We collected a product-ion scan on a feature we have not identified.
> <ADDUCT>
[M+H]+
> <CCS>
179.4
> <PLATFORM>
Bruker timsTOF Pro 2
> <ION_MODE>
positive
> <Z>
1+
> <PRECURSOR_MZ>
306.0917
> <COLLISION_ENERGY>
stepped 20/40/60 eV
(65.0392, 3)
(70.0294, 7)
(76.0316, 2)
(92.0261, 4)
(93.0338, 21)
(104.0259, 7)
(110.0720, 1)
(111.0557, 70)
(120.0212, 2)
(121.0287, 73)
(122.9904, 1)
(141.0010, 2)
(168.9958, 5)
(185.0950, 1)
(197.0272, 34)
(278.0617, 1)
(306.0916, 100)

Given [M+H]+, one obtains M = 306.0917 - 1.0073 = 305.0844 Da.
Accurate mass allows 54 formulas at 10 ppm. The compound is C14H15N3O3S (+3.3 ppm, 9 rings plus double bonds).
Assigned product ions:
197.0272 C9H9O3S+, loss of C5H7N3
168.9958 C7H5O3S+, loss of C7H11N3
104.0259 C5H2N3+, loss of C9H14O3S
Taken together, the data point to CCS(=O)(=O)c1ccc(C(=O)Nc2ccnc(C)n2)cc1 (C14H15N3O3S).
